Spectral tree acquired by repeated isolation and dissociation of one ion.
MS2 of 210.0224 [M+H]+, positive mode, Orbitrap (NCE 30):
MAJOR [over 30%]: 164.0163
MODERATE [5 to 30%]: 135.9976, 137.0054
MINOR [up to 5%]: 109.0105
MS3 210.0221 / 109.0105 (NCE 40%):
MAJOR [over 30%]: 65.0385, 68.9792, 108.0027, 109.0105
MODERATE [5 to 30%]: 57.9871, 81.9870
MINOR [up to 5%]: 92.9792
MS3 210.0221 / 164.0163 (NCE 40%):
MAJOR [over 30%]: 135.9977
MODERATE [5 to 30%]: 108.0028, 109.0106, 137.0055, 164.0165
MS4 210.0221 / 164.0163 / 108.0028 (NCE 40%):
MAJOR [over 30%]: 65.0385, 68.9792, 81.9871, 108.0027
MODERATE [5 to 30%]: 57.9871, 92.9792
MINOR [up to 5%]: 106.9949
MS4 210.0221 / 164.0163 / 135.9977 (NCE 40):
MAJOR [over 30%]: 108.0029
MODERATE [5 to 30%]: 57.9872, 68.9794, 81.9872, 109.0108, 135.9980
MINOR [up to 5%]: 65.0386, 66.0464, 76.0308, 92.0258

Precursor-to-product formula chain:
C9H8NO3S+, minus CH2O2 gives C8H6NOS+, minus CH2N gives C7H4OS+
{"formula": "C9H7NO3S", "smiles": "O=C(O)Cn1sc2ccccc2c1=O"}
